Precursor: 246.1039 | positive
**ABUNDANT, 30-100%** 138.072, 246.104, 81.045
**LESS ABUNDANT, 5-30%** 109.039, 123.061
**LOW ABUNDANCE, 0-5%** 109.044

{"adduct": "[M+H]+", "formula": "C13H12FN3O", "rdbe": "9", "groups": "amide; benzene ring; aryl fluoride", "smiles": "Cc1cc(CNC(=O)c2cnccn2)ccc1F", "name": "N-[(4-fluoro-3-methylphenyl)methyl]pyrazine-2-carboxamide", "instrument": "Bruker timsTOF Pro 2", "collision_energy": "20 eV", "ccs": "168.3"}
